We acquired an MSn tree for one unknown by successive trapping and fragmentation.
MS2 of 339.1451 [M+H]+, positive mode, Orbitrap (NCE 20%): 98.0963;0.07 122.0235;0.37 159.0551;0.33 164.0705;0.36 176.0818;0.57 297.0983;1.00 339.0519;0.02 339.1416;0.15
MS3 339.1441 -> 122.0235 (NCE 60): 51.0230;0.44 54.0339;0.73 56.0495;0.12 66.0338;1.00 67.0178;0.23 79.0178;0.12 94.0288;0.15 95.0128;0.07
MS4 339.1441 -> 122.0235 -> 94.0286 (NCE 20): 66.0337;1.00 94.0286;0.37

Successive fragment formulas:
C18H19N4O3+ -(C12H15N3O)-> C6H4NO2+ -(CO)-> C5H4NO+
1. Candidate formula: C18H18N4O3
2. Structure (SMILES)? CC(C)Oc1ccc(C(=O)NCc2nccnc2-c2ccco2)cn1
